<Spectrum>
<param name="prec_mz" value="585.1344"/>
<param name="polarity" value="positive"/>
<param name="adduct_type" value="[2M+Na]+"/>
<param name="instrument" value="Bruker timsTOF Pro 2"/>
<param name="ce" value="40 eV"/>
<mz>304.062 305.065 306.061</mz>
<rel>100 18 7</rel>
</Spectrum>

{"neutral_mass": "281.0722", "formula": "C13H15NO4S", "precursor_ion": "C26H30N2NaO8S2+", "fragments": "304.062 C13H15NNaO4S+"}
